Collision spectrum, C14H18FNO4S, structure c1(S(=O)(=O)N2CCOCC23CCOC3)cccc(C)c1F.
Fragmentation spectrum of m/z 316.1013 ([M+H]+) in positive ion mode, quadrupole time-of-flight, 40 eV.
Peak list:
M/Z,relative abundance,Annotation
109.0451,100,C7H6F+
83.0491,49,C5H7O+
173.0077,37,C7H6FO2S+
125.0397,23,
83.0289,6,
216.0497,5,C9H11FNO2S+
175.0033,3,
137.0503,2,C4H11NO2S+
Collision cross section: 157.0
